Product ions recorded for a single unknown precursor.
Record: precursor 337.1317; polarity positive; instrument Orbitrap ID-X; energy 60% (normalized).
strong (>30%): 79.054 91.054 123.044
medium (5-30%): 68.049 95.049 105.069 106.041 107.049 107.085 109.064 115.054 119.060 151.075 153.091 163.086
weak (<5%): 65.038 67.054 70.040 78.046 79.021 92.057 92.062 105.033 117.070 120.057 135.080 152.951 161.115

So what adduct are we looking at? [M+H]+. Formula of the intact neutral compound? C15H20N4O3S. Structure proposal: CCOc1ccc(S(=O)(=O)N2CCC(n3nccn3)C2)cc1C.
